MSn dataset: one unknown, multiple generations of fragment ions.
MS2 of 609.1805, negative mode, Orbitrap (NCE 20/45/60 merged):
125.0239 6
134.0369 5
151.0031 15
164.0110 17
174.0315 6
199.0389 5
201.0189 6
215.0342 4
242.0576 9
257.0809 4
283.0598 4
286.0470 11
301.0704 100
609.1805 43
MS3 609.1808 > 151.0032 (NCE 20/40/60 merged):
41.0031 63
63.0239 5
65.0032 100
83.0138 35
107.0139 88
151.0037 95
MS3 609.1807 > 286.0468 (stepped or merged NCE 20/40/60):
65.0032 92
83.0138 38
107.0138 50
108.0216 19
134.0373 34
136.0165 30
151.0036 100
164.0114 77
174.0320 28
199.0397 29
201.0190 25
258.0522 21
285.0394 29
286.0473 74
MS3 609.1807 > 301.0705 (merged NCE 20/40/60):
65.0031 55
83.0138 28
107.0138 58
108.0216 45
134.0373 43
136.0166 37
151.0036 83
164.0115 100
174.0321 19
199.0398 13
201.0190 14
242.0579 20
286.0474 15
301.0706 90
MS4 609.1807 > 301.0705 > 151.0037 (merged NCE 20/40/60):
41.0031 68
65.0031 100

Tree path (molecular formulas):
C28H33O15- -(C21H30O11)-> C7H3O4-
C28H33O15- -(C13H23O9)-> C15H10O6-
C28H33O15- -(C12H20O9)-> C16H13O6- -(C9H10O2)-> C7H3O4-
Q: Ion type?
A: [M-H]-
Q: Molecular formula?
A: C28H34O15
Q: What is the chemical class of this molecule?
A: Flavonoid glycosides
Q: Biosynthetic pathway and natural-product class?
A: Shikimates and Phenylpropanoids; Flavonoids
Q: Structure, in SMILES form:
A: COc1ccc(C2CC(=O)c3c(O)cc(OC4OC(CO)C(O)C(O)C4OC4OC(C)C(O)C(O)C4O)cc3O2)cc1O
Q: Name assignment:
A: Neohesperidin
Q: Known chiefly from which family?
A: Rutaceae
